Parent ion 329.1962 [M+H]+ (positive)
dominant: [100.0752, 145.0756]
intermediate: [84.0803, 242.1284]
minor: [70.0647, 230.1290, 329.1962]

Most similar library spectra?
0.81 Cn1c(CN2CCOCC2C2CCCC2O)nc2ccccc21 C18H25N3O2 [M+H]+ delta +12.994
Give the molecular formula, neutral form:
C18H24N4O2
Key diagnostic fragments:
100.0752 = methylene-morpholinium, 70.0647 = pyrrolinium (proline/pyrrolidine immonium)
Total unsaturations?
9
Notes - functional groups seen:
amide, tertiary amine, benzene ring, morpholine, pyrrolidine, imidazole
Report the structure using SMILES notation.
O=C(Cn1c(CN2CCOCC2)nc2ccccc21)N1CCCC1
Which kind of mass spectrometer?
Orbitrap ID-X
Energy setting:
NCE 45
